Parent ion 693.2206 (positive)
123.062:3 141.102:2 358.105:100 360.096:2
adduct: [2M+Na]+
formula: C15H18ClN5O2
smiles: C1COC(C)C(C(N)=O)N1Cc1cn(-c2ccc(Cl)cc2)nn1
name: (2R,3S)-4-{[1-(4-chlorophenyl)-1H-1,2,3-triazol-4-yl]methyl}-2-methylmorpholine-3-carboxamide
instrument: Bruker timsTOF Pro 2
collision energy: 60 eV
ccs: 247.1
